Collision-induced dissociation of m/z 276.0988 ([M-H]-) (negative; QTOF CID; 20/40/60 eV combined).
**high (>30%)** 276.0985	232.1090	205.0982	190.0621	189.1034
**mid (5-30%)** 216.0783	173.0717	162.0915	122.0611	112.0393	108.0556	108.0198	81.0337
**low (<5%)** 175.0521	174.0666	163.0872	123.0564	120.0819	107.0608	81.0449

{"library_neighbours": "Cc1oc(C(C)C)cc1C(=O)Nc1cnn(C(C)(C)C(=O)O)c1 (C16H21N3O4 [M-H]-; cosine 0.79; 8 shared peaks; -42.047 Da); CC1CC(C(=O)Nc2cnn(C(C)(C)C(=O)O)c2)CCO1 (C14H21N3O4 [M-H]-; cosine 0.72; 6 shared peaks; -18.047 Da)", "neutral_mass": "277.1063", "formula": "C13H15N3O4", "fragments": "232.1090 C12H14N3O2-, 216.0783 C11H10N3O2-, 190.0621 C9H8N3O2-, 108.0198 C4H2N3O-, 81.0337 C5H5O-", "smiles": "Cc1cc(C(=O)Nc2cnn(C(C)(C)C(=O)O)c2)co1", "name": "2-methyl-2-[4-(5-methylfuran-3-amido)-1H-pyrazol-1-yl]propanoic acid"}
